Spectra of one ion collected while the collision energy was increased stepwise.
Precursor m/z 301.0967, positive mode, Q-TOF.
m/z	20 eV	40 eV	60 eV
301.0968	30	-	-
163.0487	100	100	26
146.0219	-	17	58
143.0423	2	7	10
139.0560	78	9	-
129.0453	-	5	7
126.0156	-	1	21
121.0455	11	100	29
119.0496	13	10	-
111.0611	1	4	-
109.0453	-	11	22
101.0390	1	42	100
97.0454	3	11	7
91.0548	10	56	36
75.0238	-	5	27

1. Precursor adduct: [M+H]+
2. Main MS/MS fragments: 139.0560 C8H8FO+; 119.0496 C8H7O+; 109.0453 C7H6F+; 101.0390 C8H5+; 97.0454 C6H6F+
3. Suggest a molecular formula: C14H12F4N2O
4. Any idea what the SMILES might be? OCC(Nc1ccc(C(F)(F)F)cn1)c1cccc(F)c1
5. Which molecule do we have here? 2-(3-fluorophenyl)-2-{[5-(trifluoromethyl)pyridin-2-yl]amino}ethan-1-ol
